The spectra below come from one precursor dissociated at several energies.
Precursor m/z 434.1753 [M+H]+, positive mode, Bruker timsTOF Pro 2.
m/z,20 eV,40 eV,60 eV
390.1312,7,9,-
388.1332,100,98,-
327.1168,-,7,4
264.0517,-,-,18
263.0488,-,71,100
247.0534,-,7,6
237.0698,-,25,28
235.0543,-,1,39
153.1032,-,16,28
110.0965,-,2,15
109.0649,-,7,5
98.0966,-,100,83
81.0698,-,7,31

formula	C21H27N3O5S
smiles	CCOC(=O)c1c(NC(=O)CN2C(=O)NC3(CCCCC3)C2=O)sc2c1CCCC2
